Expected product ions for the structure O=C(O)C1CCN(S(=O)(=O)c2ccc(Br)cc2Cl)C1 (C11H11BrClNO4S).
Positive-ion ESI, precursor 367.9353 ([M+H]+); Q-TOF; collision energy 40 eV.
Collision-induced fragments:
188.9114:67[C6H3BrCl+] 190.9070:100 204.9034:69 204.9076:13 216.9188:22 218.9119:28[C6H4BrO2S+] 252.8737:49[C6H3BrClO2S+] 254.8692:97 271.9675:20
